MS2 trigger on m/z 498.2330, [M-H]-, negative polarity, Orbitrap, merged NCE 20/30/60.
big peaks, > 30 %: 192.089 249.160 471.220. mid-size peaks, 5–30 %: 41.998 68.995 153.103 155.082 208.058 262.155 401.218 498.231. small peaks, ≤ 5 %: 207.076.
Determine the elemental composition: C23H32F3N5O4. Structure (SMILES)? N#CC(CC1CCNC1=O)NC(=O)C1C2C(CN1C(=O)C(NC(=O)C(F)(F)F)C(C)(C)C)C2(C)C. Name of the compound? Nirmatrelvir.
